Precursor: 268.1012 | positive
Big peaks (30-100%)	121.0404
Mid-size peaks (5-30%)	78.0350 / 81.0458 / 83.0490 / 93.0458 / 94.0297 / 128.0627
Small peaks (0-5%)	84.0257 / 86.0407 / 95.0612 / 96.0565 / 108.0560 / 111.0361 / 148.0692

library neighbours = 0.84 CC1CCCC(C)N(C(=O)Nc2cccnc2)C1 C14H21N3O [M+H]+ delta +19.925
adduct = [M+H]+
neutral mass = 267.0932
candidate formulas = C11H11F2N5O (+2.8 ppm), C11H14FN5S (-5.5 ppm), C7H18N5O2PS (+7.6 ppm); 18 CHNOPSFCl formulas within 10 ppm
formula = C11H11F2N5O
smiles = O=C(Nc1cccnc1)Nc1ccn(CC(F)F)n1
instrument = Bruker timsTOF Pro 2
collision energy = 60 eV
ccs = 158.0
